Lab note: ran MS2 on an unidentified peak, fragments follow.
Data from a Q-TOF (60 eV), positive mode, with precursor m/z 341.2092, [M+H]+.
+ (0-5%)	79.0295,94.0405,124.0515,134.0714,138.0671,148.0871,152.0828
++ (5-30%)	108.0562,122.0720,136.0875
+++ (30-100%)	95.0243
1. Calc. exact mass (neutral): 340.2012
2. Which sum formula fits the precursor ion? C18H25N6O+
3. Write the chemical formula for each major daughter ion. 136.0875 C7H10N3+, 122.0720 C6H8N3+, 108.0562 C5H6N3+, 95.0243 C4H3N2O+, 94.0405 C4H4N3+
4. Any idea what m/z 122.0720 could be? C6H8N3+
5. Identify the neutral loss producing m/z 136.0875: C11H15N3O
6. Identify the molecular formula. C18H24N6O
7. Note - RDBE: 10
8. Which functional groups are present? amide, aniline nitrogen, pyrazole, pyrimidine
9. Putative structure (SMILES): O=C(c1ccnn1C1CCCC1)N1CCCN(c2ncccn2)CC1
